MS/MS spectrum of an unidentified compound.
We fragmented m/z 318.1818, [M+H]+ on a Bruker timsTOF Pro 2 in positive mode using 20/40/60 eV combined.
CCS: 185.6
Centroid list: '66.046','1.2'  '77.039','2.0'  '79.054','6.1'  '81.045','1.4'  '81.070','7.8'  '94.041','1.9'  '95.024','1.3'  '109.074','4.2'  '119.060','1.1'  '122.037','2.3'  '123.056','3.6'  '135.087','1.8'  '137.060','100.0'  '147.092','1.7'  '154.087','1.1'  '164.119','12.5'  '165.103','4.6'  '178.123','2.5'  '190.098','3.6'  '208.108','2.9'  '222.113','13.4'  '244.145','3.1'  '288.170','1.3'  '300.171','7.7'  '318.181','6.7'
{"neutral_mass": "317.1739", "precursor_ion": "C17H24N3O3+", "fragments": "300.171 C17H22N3O2+; 222.113 C12H16NO3+; 190.098 C10H12N3O+; 165.103 C9H13N2O+; 164.119 C9H14N3+; 137.060 C8H9O2+; 81.070 C6H9+; 79.054 C6H7+", "neutral_losses": "H2O (water) to 300.171", "formula": "C17H23N3O3", "rdbe": "8", "groups": "amide, furan, pyrazole", "smiles": "CCc1oc(C(=O)NC2CCOC2c2cnn(CC)c2)cc1C"}
